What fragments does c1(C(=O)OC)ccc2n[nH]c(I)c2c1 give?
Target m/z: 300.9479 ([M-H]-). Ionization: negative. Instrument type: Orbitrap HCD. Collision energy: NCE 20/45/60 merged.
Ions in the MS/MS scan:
114.022	2.8 [C7H2N2-]
115.030	3.0 [C7H3N2-]
126.904	76.5 [I-]
173.035	38.5 [C9H5N2O2-]
174.043	21.3 [C9H6N2O2-]
300.948	100.0 [C9H6IN2O2-]
